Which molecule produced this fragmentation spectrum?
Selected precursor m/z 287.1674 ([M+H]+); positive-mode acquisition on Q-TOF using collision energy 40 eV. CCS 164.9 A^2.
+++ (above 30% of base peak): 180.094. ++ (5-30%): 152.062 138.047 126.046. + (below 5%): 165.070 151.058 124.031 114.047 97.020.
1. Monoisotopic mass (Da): 286.1594
2. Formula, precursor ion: C16H20FN4+
3. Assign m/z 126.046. C5H5FN3+
4. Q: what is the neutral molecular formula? C16H19FN4
5. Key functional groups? aniline nitrogen, benzene ring, pyrrolidine, pyrimidine, aryl fluoride
6. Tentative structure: CN(CC1CCCN1c1cc(F)ncn1)c1ccccc1
